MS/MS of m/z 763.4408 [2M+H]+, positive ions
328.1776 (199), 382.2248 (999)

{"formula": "C21H27N5O2", "fragments": "382.2248 C21H28N5O2+, 328.1776 C17H22N5O2+", "smiles": "O=C(c1ccc(OCC2CC2)nc1)N1CCC(c2nnc3n2CCCC3)CC1", "name": "2-(cyclopropylmethoxy)-5-(4-{5H,6H,7H,8H-[1,2,4]triazolo[4,3-a]pyridin-3-yl}piperidine-1-carbonyl)pyridine", "instrument": "Bruker timsTOF Pro 2", "collision_energy": "40 eV", "ccs": "276.6"}
